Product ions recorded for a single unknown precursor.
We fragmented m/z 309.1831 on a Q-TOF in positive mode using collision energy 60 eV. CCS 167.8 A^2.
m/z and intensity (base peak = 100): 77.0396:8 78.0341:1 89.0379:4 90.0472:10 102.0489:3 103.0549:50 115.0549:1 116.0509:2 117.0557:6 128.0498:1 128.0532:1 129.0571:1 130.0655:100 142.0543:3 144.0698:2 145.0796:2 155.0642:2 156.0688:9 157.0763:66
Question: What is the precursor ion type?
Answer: [M+H]+
Question: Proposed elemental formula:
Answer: C17H20N6
Question: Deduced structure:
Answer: Cc1nnc2n1CC(NCc1ccc(-n3ccnc3)cc1)CC2
Question: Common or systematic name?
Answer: N-{[4-(1H-imidazol-1-yl)phenyl]methyl}-3-methyl-5H,6H,7H,8H-[1,2,4]triazolo[4,3-a]pyridin-6-amine
